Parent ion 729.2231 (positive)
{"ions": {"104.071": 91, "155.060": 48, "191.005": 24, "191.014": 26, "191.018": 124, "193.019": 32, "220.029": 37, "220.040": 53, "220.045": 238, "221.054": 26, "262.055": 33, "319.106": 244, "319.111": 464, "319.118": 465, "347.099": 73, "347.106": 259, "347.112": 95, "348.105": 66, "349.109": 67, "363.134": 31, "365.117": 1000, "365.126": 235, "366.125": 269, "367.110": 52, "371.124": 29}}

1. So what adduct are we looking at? [2M+H]+
2. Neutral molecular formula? C17H20N2O5S
3. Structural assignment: CC(C)(NC(=O)CCNS(=O)(=O)c1ccc2ccccc2c1)C(=O)O
4. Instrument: Bruker timsTOF Pro 2
5. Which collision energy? stepped 20/40/60 eV
